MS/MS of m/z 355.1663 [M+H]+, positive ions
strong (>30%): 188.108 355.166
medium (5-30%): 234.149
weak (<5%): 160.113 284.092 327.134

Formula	C20H22N2O4
Fragments	188.108 C12H14NO+; 160.113 C11H14N+
Smiles	CCOc1ncccc1C(=O)OCc1ccc(C(=O)N2CCCC2)cc1
Instrument	Bruker timsTOF Pro 2
Collision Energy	20 eV
Ccs	194.1
